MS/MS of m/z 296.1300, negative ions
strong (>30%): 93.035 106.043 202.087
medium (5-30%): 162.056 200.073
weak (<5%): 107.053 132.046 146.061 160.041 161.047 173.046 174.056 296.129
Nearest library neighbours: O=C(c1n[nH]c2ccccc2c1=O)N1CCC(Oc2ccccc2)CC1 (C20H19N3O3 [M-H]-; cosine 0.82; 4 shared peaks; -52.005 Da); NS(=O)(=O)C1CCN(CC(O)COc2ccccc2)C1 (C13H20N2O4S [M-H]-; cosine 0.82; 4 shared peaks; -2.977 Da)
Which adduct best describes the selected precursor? [M-H]-
Candidate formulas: C9H21FN5O3P (+2.3 ppm), C18H19NO3 (+2.6 ppm), C13H25F2NS2 (-8.0 ppm); 25 CHNOPSFCl formulas within 10 ppm
What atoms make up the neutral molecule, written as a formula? C18H19NO3
What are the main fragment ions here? 202.087 C12H12NO2-, 200.073 C12H10NO2-, 162.056 C9H8NO2-, 146.061 C9H8NO-, 106.043 C7H6O-, 93.035 C6H5O-
What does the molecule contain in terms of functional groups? amide; phenol; benzene ring; pyrrolidine
Best-matching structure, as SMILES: Cc1ccc(C(=O)N2CCC(Oc3ccccc3)C2)cc1O
Instrument: Bruker timsTOF Pro 2
Collision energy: 40 eV
Collision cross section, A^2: 179.6
